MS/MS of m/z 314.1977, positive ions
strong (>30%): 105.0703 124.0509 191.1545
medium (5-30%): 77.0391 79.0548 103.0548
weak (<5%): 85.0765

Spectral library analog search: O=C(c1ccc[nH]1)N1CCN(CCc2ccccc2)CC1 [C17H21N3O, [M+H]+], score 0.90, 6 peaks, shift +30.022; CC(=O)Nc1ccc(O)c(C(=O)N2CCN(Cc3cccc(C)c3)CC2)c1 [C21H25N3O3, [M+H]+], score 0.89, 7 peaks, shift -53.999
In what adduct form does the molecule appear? [M+H]+
Formulas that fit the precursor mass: C17H23N5O (+0.5 ppm), C17H31NS2 (+2.0 ppm), C9H24FN7O4 (+9.7 ppm); 18 CHNOPSFCl formulas within 10 ppm
Which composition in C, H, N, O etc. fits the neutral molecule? C17H23N5O
Which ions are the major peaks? 191.1545 C12H19N2+, 124.0509 C5H6N3O+, 105.0703 C8H9+
IHD? 9
Substructure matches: tertiary amine, urea, benzene ring, piperazine, pyrazole
Report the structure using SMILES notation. Cc1ccccc1CN1CCN(C(=O)Nc2ccnn2C)CC1
Which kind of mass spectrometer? Bruker timsTOF Pro 2
Collision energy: stepped 20/40/60 eV
CCS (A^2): 178.6
